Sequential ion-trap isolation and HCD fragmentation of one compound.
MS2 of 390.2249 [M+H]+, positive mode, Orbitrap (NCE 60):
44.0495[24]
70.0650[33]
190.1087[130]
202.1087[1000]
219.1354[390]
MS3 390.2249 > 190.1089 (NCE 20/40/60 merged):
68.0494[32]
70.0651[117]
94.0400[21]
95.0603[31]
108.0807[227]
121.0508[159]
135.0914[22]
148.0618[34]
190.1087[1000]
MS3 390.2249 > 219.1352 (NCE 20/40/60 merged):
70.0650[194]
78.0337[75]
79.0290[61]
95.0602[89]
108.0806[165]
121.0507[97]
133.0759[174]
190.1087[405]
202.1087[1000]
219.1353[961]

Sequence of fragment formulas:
C18H28N7O3+ -(C9H16N2O3)-> C9H12N5+
C18H28N7O3+ -(C8H13NO3)-> C10H15N6+
{"formula": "C18H27N7O3", "smiles": "CC(NC(=O)OC(C)(C)C)C(=O)NCc1nnc2ccc(N3CCCC3)nn12"}
